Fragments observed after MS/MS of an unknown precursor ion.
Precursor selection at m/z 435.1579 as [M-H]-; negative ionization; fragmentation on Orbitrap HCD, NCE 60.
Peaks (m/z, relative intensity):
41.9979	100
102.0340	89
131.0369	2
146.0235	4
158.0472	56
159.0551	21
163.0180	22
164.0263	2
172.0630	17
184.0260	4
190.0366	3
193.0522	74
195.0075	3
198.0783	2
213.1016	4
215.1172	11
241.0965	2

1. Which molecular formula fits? C24H25ClN4O2
2. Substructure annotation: amide; benzene ring; indole; aryl chloride
3. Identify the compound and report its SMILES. O=c1c2ccccc2c(CC(=O)NCCc2c[nH]c3ccc(Cl)cc23)nn1CC(C)C
